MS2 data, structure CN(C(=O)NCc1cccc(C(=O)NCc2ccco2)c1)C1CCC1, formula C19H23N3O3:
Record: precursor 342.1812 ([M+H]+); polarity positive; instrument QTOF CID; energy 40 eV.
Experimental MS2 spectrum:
strong (>30%): 160.0402 [C9H6NO2+] 81.0343 [C5H5O+]
medium (5-30%): 191.0827 [C10H11N2O2+] 245.1294 [C14H17N2O2+] 86.0974 [C5H12N+] 84.0815 [C5H10N+] 89.0393 [C7H5+]
weak (<5%): 132.0451 [C8H6NO+] 119.0499 [C8H7O+] 134.0607 [C8H8NO+] 141.0704 129.0702 112.0765 [C6H10NO+] 128.0625 143.0859
